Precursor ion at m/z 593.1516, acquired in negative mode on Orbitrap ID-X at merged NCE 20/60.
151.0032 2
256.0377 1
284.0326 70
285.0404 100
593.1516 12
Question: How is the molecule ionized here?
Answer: [M-H]-
Question: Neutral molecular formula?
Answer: C27H30O15
Question: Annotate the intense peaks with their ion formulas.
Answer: 285.0404 C15H9O6-, 284.0326 C15H8O6-
Question: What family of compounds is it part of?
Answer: Flavonoids / Flavonoid glycosides
Question: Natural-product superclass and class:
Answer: Shikimates and Phenylpropanoids > Flavonoids > Flavones
Question: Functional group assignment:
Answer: phenol, alcohol, glycoside, benzene ring
Question: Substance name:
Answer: Lonicerin
Question: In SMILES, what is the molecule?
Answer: O(C1OC(C)C(O)C(O)C1O)C1C(Oc2cc(O)c3c(=O)cc(-c4ccc(O)c(O)c4)oc3c2)OC(CO)C(O)C1O
